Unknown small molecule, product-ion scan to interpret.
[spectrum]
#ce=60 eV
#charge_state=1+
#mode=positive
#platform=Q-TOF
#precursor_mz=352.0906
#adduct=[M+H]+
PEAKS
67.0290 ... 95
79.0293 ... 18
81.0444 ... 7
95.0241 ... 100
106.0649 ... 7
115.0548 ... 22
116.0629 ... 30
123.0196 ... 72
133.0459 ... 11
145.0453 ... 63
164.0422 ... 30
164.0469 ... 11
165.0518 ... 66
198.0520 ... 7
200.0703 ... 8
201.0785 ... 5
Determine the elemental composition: C16H12F3N3O3. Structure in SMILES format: O=C(O)c1cnc(C(=O)N2CCc3cc(C(F)(F)F)ccc3C2)cn1.
